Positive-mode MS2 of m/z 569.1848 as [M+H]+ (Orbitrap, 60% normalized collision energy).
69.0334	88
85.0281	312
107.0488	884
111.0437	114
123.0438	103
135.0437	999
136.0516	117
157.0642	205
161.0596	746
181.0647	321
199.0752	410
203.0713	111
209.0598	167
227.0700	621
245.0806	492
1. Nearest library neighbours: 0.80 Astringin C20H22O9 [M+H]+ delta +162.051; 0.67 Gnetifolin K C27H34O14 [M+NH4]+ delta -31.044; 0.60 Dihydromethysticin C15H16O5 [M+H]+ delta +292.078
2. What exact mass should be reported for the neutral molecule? 568.1792
3. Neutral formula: C26H32O14
4. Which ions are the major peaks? 245.0806 C14H13O4+, 227.0700 C14H11O3+, 161.0596 C10H9O2+, 135.0437 C8H7O2+, 107.0488 C7H7O+
5. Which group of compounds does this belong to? Phenylpropanoids and polyketides > Stilbenes > Stilbene glycosides
6. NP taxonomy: Shikimates and Phenylpropanoids / Stilbenoids / Monomeric stilbenes
7. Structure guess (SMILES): OCC1OC(Oc2cc(O)cc(C=Cc3ccc(OC4OC(CO)C(O)C(O)C4O)cc3O)c2)C(O)C(O)C1O
8. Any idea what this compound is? Mulberroside A
9. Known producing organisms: Morus alba, Morus nigra, Morus lhou
